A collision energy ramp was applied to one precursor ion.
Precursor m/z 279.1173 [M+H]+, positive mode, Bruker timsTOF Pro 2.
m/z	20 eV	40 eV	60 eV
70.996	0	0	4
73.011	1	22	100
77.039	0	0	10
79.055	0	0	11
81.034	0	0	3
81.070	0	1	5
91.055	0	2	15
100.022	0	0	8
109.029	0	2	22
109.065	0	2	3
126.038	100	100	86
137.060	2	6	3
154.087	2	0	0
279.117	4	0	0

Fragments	126.038 C6H8NS+, 91.055 C7H7+, 79.055 C6H7+
Formula	C14H18N2O2S
Smiles	Cc1cnc(C(C)NC(=O)c2occc2C(C)C)s1
